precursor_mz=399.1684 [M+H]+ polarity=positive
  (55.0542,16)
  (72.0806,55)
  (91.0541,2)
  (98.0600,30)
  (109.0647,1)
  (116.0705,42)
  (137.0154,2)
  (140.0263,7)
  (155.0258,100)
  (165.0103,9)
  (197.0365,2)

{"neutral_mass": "398.1608", "formula": "C19H27ClN2O5", "fragments": "155.0258 C8H8ClO+, 116.0705 C5H10NO2+, 72.0806 C4H10N+", "diagnostic_ions": "72.0806 = valine immonium", "rdbe": "7", "class": "Hybrid peptides", "smiles": "Clc1ccc(C(CC(=O)OC)NC(=O)C(NC(=O)OC(C)C)C(C)C)cc1", "name": "(S,S)-Valifenalate", "instrument": "Orbitrap ID-X", "collision_energy": "NCE 60%"}
